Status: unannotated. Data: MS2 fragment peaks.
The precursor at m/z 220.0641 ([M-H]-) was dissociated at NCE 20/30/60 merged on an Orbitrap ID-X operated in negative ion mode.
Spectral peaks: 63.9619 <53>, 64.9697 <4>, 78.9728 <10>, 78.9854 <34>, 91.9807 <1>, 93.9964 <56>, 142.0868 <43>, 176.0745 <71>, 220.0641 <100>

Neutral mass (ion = [M-H]-): 220.0641 + 1.0073 = 221.0714 Da.
Formula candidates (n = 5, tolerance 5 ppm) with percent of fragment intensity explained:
C9H8FN5O +0.4 ppm, 0%
C9H16FNS2 +2.5 ppm, 0%
C11H12ClN3 -2.7 ppm, 0%
C8H15NO4S -3.6 ppm, 100%
C6H9F2N5O2 -4.8 ppm, 26%
Anyone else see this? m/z 93.9964 fits CH4NO2S- from C8H15NO4S but nothing from C6H9F2N5O2.
Of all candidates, C8H15NO4S explains the product ions best (-3.6 ppm, RDBE 2).
Key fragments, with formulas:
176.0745 C7H14NO2S-, loss of carbon dioxide (CO2)
142.0868 C7H12NO2-, loss of CH2O2S
93.9964 CH4NO2S-, loss of C7H10O2
78.9854 CH3O2S-, loss of C7H11NO2
78.9728 HNO2S-, loss of C8H13O2
64.9697 HO2S-, loss of C8H13NO2
63.9619 O2S-, loss of C8H14NO2
Likely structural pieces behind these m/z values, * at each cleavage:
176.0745 *CC1CCN(S(C)(=O)=O)CC1
142.0868 *N1CCC(CC(=O)O)CC1
93.9964 *N(*)S(C)(=O)=O
78.9854 *S(C)(=O)=O
The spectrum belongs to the C8H15NO4S compound CS(=O)(=O)N1CCC(CC(=O)O)CC1.
